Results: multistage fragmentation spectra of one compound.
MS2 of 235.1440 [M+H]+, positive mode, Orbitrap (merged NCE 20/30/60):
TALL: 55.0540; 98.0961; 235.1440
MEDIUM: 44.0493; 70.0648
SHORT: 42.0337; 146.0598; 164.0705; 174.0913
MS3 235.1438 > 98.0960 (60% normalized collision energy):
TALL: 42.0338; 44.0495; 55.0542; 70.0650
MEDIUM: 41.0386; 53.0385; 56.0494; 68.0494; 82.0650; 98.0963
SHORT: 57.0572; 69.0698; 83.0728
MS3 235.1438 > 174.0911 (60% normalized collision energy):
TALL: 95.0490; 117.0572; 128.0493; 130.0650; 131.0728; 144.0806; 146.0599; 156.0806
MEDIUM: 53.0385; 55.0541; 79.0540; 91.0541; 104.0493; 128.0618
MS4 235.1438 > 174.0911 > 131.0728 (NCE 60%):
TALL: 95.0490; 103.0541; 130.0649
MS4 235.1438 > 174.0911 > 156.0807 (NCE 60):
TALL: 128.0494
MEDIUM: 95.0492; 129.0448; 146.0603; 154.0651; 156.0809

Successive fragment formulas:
C13H19N2O2+ -(C7H7NO2)-> C6H12N+
C13H19N2O2+ -(C2H7NO)-> C11H12NO+ -(C2H3O)-> C9H9N+
C13H19N2O2+ -(C2H7NO)-> C11H12NO+ -(H2O)-> C11H10N+
Assigned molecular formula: C13H18N2O2. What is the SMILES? c1(NC2CCN(C)CC2)ccccc1C(=O)O.
